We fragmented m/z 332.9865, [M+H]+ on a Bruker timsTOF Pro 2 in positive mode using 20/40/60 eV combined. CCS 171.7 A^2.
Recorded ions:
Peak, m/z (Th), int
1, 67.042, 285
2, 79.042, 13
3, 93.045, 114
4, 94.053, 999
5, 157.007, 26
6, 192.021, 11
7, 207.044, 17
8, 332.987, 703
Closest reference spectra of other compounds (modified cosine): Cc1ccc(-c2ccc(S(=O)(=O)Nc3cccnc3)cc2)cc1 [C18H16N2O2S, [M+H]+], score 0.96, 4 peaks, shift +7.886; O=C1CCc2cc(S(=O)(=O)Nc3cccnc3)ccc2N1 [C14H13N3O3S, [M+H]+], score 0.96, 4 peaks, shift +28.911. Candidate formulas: C12H10Cl2N2O3S (+0.9 ppm), C11H4F4N4S2 (-6.4 ppm), C12H10Cl2F4S (-7.3 ppm); 104 CHNOPSFCl formulas within 10 ppm. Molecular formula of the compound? C12H10Cl2N2O3S. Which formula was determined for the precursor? C12H11Cl2N2O3S+. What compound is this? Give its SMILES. COc1c(S(=O)(=O)Nc2cccnc2)ccc(Cl)c1Cl.
